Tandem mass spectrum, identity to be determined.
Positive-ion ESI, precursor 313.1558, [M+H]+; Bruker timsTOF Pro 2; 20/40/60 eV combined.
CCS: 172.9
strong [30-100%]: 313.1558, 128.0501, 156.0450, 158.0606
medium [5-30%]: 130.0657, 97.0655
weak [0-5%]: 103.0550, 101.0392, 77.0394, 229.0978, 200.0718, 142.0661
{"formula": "C18H20N2O3", "smiles": "N1(C(=O)c2cnc3ccccc3c2)CCOC2(CCCOC2)C1", "name": "4-(quinoline-3-carbonyl)-1,8-dioxa-4-azaspiro[5.5]undecane"}
